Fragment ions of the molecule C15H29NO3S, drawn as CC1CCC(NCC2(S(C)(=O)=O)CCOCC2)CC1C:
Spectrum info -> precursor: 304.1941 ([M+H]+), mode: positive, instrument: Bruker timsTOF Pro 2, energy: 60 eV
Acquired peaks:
strong (>30%): 79.055 [C6H7+] 97.066 [C6H9O+]
medium (5-30%): 67.055 [C5H7+] 69.070 [C5H9+] 77.039 [C6H5+] 80.049 81.057 [C5H7N+] 84.081 [C5H10N+] 96.081 [C6H10N+]
weak (<5%): 70.065 [C4H8N+] 81.070 [C6H9+] 94.066 [C6H8N+] 95.085 [C7H11+] 114.092 [C6H12NO+]
CCS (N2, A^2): 174.5
